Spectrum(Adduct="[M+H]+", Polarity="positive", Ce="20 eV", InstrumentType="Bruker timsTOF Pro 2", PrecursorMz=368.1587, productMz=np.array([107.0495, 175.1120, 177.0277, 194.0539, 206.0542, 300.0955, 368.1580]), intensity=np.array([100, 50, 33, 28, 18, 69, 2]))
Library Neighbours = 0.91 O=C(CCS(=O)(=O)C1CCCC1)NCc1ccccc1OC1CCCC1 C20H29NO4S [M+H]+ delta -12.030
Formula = C18H20F3N3O2
Rdbe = 9
Groups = amide, benzene ring, pyrazole, trifluoromethyl
Name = N-{[2-(cyclopentyloxy)phenyl]methyl}-1-(2,2,2-trifluoroethyl)-1H-pyrazole-4-carboxamide
Smiles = O=C(NCc1ccccc1OC1CCCC1)c1cnn(CC(F)(F)F)c1
